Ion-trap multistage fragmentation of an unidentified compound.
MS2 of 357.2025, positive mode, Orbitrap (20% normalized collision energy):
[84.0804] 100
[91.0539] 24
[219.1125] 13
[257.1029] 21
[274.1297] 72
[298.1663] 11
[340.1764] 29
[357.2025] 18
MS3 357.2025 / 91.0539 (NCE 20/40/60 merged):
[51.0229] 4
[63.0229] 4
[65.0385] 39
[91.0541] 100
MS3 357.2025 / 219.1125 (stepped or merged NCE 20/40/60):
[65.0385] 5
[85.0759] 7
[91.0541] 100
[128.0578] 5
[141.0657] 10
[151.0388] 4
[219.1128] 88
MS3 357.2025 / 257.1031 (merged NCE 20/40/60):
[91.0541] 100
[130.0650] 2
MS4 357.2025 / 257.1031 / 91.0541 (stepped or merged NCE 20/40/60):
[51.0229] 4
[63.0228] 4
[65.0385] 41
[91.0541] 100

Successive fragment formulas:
C18H25N6O2+, minus C11H18N6O2 gives C7H7+
C18H25N6O2+, minus C5H12N2 gives C13H13N4O2+, minus C6H6N4O2 gives C7H7+
What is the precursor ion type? [M+H]+. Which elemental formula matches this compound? C18H24N6O2. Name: 3-{N-benzyl-1-[1-(piperidin-4-yl)-1H-1,2,3-triazol-4-yl]formamido}propanamide. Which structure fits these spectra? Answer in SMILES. NC(=O)CCN(Cc1ccccc1)C(=O)c1cn(C2CCNCC2)nn1.
